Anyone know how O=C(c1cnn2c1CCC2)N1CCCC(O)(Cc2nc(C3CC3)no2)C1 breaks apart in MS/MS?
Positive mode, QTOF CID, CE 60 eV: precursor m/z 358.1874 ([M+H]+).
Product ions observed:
<pre>
135.0556: 100% (C7H7N2O+);
107.0606: 5% (C6H7N2+);
80.0490: 12% (C5H6N+)
</pre>
